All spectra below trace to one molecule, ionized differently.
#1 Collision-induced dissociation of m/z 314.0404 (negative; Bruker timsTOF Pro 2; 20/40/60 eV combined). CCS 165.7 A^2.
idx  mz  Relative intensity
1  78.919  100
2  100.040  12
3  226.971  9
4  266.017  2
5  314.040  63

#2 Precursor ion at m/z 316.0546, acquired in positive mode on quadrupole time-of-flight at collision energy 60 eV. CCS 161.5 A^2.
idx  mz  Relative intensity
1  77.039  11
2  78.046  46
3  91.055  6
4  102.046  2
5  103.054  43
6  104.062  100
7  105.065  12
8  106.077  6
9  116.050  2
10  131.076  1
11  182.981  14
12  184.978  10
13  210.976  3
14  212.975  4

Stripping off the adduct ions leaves 315.0477 from 314.0404 as [M-H]-, 315.0473 from 316.0546 as [M+H]+.
{"formula": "C13H18BrNO3", "fragments": "from the [M+H]+ precursor, 182.981 C8H8Br+; 106.077 C8H10+; 104.062 C8H8+; 103.054 C8H7+; 77.039 C6H5+", "smiles": "Cc1cc(C)c(Br)c(C(=O)NC(C)(CO)CO)c1"}
